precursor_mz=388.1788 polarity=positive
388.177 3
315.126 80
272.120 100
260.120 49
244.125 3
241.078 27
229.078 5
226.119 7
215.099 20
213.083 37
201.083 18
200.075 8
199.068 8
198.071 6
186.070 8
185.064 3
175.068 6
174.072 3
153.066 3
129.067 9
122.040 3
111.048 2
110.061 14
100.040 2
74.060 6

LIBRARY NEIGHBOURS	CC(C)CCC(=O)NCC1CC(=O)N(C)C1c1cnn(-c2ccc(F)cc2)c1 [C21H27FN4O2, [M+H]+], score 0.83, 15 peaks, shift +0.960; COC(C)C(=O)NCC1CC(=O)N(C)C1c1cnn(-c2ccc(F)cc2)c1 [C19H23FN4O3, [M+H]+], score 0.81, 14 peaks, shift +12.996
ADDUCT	[M+H]+
FORMULA	C19H22FN5O3
FRAGMENTS	315.126 C16H16FN4O2+, 272.120 C15H15FN3O+, 260.120 C14H15FN3O+, 241.078 C14H10FN2O+, 213.083 C13H10FN2+
RDBE	11
SMILES	CN1C(=O)CC(CNC(=O)N2CCCO2)C1c1cnn(-c2ccc(F)cc2)c1
INSTRUMENT	Bruker timsTOF Pro 2
COLLISION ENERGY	stepped 20/40/60 eV
CCS	198.2
